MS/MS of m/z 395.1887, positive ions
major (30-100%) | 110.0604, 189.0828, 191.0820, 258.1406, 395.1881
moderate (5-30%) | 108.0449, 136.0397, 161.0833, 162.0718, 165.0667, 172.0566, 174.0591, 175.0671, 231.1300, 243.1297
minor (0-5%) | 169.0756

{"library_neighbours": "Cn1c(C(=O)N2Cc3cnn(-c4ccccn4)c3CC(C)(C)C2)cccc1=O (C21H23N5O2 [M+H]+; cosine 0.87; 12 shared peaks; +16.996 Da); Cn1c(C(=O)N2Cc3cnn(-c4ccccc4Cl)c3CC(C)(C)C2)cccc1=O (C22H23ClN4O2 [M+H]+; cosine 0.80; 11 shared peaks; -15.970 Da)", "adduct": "[M+H]+", "formula": "C22H23FN4O2", "precursor_ion": "C22H24FN4O2+", "smiles": "Cn1c(C(=O)N2Cc3cnn(-c4ccc(F)cc4)c3CC(C)(C)C2)cccc1=O", "instrument": "Bruker timsTOF Pro 2", "collision_energy": "40 eV", "ccs": "197.5"}
